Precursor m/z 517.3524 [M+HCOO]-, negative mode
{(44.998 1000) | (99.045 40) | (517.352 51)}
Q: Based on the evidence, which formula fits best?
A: C30H48O4
Q: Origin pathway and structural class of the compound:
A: Terpenoids > Triterpenoids
Q: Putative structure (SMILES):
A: CC1(C)CCC2(CO)C(=C3C=CC4C5(C)CCC(O)C(C)(CO)C5CCC4(C)C3(C)CC2O)C1
Q: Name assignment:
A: Saikogenin A
Q: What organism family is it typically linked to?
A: Apiaceae
Q: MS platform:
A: Orbitrap ID-X
Q: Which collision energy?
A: NCE 20
